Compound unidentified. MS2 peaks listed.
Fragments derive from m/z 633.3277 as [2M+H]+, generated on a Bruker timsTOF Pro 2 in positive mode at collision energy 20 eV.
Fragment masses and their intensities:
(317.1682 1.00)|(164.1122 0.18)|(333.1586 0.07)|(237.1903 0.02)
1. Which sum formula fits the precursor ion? C36H49N4O2S2+
2. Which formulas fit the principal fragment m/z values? 317.1682 C18H25N2OS+
3. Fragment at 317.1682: C18H25N2OS+
4. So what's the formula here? C18H24N2OS
5. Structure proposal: Cc1cc(C(=O)NCCSc2ccccc2)c(C)n1C(C)C
